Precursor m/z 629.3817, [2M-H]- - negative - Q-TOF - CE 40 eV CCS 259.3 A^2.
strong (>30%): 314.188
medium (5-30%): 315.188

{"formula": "C18H25N3O2", "rdbe": "8"}
